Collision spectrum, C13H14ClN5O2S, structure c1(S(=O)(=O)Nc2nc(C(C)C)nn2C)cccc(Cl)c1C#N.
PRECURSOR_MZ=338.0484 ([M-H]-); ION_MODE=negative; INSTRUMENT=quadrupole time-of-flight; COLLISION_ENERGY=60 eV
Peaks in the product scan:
258.0546:14%
243.0319:3%
218.0487:3%
202.0172:6%
176.0020:100%
151.0070:3%
140.0251:54%
139.0987:5% (C6H11N4-)
137.0831:6% (C6H9N4-)
124.0753:11%
116.0145:3%
110.0720:4% (C5H8N3-)
Ion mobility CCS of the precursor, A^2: 173.3
